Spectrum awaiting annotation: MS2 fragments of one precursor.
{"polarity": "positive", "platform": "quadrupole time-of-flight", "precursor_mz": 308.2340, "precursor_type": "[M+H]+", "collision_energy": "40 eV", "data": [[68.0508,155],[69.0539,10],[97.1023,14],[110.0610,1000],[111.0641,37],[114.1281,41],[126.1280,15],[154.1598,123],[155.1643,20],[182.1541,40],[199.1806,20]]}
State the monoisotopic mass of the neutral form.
307.2260
Which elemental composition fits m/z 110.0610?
C6H8NO+
Which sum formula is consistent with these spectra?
C17H29N3O2
What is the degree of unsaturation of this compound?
5
Which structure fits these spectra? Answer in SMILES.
Cc1noc(C)c1CNC(C)(C)C(=O)NCC1CCCCC1
Assigned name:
N-(cyclohexylmethyl)-2-{[(3,5-dimethyl-1,2-oxazol-4-yl)methyl]amino}-2-methylpropanamide
